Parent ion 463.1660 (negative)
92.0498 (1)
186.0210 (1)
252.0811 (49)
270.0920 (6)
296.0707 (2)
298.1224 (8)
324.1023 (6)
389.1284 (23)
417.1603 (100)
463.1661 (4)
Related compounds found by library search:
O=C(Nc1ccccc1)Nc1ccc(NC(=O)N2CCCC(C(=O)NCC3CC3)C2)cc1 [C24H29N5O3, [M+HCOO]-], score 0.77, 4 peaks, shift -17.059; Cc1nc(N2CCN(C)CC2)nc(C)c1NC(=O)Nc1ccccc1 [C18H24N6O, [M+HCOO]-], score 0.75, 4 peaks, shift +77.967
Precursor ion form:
[M+HCOO]-
Which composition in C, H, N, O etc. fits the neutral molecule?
C20H26N4O4S
Calculated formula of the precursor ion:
C21H27N4O6S-
Product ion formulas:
417.1603 C20H25N4O4S-; 389.1284 C18H21N4O4S-; 324.1023 C14H18N3O4S-; 298.1224 C13H20N3O3S-; 252.0811 C11H14N3O2S-
Identify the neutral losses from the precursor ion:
CH2O2 (formic acid from the adduct) to 417.1603
functional_groups:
sulfonamide; urea; benzene ring; pyridine; piperidine
Canonical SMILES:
CCOc1ccncc1S(=O)(=O)N1CCCCC1CNC(=O)Nc1ccccc1
MS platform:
Bruker timsTOF Pro 2
Which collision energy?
20 eV
Collision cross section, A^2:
208.2
